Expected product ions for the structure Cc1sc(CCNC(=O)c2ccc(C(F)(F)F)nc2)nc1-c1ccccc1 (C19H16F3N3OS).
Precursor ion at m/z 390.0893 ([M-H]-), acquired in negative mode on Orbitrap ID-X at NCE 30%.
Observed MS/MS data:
{"ions": [[189.027, 999], [41.998, 537, "CNO-"], [188.053, 350, "C11H10NS-"], [271.084, 168], [146.022, 148, "C6H3F3N-"], [272.092, 51], [243.089, 34], [254.081, 27]]}
